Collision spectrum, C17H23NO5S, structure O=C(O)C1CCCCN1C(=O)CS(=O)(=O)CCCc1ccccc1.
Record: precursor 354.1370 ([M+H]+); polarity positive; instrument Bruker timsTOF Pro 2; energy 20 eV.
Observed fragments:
336.1270:87 308.1324:999 84.0817:106
